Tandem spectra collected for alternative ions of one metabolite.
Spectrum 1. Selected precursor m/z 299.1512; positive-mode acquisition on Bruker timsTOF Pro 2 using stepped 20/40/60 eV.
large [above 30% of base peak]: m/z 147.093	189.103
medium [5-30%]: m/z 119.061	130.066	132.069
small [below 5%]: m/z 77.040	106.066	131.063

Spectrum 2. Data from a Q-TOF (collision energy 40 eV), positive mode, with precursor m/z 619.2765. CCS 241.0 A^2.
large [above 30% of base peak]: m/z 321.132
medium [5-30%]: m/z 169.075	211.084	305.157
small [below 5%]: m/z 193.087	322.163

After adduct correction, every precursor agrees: 298.1439 from 299.1512 as [M+H]+, 298.1436 from 619.2765 as [2M+Na]+.
Q: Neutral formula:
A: C16H18N4O2
Q: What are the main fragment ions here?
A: from the [2M+Na]+ precursor, 321.132 C16H18N4NaO2+; 211.084 C11H12N2NaO+; 169.075 C11H9N2+
Q: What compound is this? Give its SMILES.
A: CC1CC(=O)Nc2ccccc2N1Cc1nc(C2CC2)no1
